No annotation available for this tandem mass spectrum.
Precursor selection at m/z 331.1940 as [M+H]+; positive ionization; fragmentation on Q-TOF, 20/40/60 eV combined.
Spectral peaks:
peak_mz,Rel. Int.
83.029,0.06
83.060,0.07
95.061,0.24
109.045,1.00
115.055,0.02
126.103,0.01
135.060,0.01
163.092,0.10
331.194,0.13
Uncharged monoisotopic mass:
330.1856
Elemental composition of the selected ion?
C18H24FN4O+
Annotate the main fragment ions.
163.092 C11H12F+; 109.045 C7H6F+; 95.061 C5H7N2+; 83.060 C4H7N2+
Fragment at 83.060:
C4H7N2+
What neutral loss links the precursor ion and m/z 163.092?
C7H12N4O
Characteristic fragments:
109.045 = fluorobenzyl
Neutral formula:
C18H23FN4O
How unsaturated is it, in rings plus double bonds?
9
What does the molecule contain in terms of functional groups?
urea; benzene ring; pyrazole; aryl fluoride
Structure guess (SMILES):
CN(Cc1cnn(C)c1)C(=O)NC(c1ccc(F)cc1)C1CCC1
